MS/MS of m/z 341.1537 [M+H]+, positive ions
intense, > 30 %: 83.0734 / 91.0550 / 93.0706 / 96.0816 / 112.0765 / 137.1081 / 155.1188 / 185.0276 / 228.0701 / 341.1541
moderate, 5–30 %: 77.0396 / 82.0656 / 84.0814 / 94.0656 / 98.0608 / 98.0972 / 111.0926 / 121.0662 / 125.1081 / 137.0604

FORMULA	C16H24N2O4S
GROUPS	methoxy; tertiary amine; sulfonamide; benzene ring; piperidine; morpholine
SMILES	COc1ccc(C)cc1S(=O)(=O)N1CCOC2CCN(C)CC21
INSTRUMENT	Bruker timsTOF Pro 2
COLLISION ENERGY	40 eV
CCS	180.8
